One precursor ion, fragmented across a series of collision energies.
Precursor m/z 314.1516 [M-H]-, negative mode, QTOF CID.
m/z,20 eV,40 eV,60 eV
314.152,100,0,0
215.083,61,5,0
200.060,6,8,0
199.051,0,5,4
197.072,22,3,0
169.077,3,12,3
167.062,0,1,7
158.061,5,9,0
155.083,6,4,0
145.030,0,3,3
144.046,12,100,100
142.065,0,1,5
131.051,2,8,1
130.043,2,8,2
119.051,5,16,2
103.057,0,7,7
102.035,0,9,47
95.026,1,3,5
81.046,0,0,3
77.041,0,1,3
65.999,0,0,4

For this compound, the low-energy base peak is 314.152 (C17H20N3O3-) and the high-energy base peak is 144.046 (C9H6NO-).
Main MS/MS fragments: 215.083 C12H11N2O2-, 197.072 C12H9N2O-, 169.077 C11H9N2-, 144.046 C9H6NO-. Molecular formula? C17H21N3O3. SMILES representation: C(C(=O)NCC(=O)NCC(C)C)c1cc(-c2ccccc2)on1.
